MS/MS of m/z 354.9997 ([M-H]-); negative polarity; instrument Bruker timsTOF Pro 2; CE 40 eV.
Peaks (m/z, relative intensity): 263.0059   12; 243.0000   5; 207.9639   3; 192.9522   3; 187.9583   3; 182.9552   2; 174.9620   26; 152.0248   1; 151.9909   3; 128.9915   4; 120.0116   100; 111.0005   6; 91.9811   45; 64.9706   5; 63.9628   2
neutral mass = 356.0068
precursor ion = C11H13ClFN2O4S2-
fragments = 263.0059 C9H9ClFN2O2S-, 243.0000 C9H8ClN2O2S-, 120.0116 C3H6NO2S-, 111.0005 C6H4Cl-, 91.9811 CH2NO2S-
formula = C11H14ClFN2O4S2
rdbe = 5
groups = sulfonamide; benzene ring; aryl fluoride; aryl chloride
smiles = O=S(=O)(NCCN1CCCS1(=O)=O)c1cccc(Cl)c1F
